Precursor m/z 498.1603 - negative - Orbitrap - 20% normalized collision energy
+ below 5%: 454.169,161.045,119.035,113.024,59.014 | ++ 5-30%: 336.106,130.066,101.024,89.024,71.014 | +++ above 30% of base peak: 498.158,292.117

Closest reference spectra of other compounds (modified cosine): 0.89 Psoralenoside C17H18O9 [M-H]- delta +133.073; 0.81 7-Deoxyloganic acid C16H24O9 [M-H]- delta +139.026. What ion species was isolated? [M-H]-. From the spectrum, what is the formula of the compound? C22H29NO12. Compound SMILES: c1(CC(=O)O)cn(C2OC(CO)C(O)C(O)C2OC2OC(CO)C(O)C(O)C2O)c2ccccc12.
